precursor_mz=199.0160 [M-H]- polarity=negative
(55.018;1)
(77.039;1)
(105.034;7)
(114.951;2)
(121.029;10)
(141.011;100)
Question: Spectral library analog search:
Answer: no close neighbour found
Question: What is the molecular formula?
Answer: C9H9ClO3
Question: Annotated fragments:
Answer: 141.011 C7H6ClO-; 121.029 C7H5O2-; 105.034 C7H5O-
Question: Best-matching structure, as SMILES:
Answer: Cc1cc(Cl)ccc1OCC(=O)O
Question: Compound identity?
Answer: MCPA
Question: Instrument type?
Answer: Orbitrap ID-X
Question: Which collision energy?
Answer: NCE 60%
